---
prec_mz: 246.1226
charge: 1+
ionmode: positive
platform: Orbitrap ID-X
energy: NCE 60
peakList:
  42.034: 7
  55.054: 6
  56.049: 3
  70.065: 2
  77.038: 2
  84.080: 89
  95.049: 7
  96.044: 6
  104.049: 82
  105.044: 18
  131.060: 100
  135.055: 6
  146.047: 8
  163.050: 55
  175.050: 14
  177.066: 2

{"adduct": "[M+H]+", "formula": "C13H15N3O2", "smiles": "O=C(O)c1cccn2cc(CN3CCCC3)nc12"}
